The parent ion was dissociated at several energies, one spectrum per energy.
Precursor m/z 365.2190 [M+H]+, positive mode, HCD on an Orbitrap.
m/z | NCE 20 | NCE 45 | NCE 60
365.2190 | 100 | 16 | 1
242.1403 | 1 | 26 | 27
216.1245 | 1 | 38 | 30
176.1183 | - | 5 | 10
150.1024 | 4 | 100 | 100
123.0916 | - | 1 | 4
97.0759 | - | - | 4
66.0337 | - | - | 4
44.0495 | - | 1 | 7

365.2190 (C19H25N8+) dominates at low energy and 150.1024 (C8H12N3+) at high energy.
MolecularFormula: C19H24N8
Translate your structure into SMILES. Cc1cc(C)n(-c2cc(N3CCN(c4ncnc(C)c4C)CC3)ncn2)n1
